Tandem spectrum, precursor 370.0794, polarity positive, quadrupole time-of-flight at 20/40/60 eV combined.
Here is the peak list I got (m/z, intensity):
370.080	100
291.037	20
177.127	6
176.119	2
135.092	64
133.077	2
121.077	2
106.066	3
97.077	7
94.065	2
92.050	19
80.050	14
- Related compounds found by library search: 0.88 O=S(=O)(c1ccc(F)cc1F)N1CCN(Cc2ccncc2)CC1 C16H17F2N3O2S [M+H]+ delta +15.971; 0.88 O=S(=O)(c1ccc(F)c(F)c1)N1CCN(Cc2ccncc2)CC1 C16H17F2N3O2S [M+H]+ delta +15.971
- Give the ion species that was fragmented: [M+H]+
- Empirical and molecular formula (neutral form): C16H17ClFN3O2S
- Main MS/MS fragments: 291.037 C11H13ClFN2O2S+, 135.092 C8H11N2+, 106.066 C7H8N+, 97.077 C5H9N2+, 92.050 C6H6N+
- Present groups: tertiary amine; sulfonamide; benzene ring; pyridine; piperazine; aryl fluoride; aryl chloride
- Putative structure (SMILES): O=S(=O)(c1cccc(Cl)c1F)N1CCN(Cc2ccncc2)CC1
